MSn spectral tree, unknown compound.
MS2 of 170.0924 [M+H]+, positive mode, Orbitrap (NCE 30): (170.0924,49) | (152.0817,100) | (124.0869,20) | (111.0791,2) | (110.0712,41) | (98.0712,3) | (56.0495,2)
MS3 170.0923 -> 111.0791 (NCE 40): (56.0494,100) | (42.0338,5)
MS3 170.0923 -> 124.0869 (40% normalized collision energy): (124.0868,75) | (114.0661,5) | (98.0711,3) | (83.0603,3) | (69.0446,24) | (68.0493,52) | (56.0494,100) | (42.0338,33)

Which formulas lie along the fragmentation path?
C7H12N3O2+ -(C2H3O2)-> C5H9N3+
C7H12N3O2+ -(CH2O2)-> C6H10N3+
From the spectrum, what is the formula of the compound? C7H11N3O2
Which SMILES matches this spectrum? Cc1nnc(CCC(=O)O)n1C
